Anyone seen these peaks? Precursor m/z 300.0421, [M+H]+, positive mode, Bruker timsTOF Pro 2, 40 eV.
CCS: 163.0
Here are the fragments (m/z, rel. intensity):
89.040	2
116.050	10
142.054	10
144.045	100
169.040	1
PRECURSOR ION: C12H9F3N3OS+
FORMULA: C12H8F3N3OS
RDBE: 9
SMILES: FC(F)(F)CSc1nnc(-c2c[nH]c3ccccc23)o1
NAME: 3-{5-[(2,2,2-trifluoroethyl)sulfanyl]-1,3,4-oxadiazol-2-yl}-1H-indole
